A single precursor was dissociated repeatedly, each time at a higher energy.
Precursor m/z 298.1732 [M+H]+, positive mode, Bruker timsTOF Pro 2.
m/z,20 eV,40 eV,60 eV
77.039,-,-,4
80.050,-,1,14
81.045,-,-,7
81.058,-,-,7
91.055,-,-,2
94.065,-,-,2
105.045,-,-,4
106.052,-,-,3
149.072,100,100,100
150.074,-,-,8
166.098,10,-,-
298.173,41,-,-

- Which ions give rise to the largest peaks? 166.098 C8H12N3O+; 149.072 C8H9N2O+
- Which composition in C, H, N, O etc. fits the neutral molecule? C15H21F2N3O
- Connectivity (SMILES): Cn1nc(C(=O)NC2CCC(C(F)F)CC2)cc1C1CC1
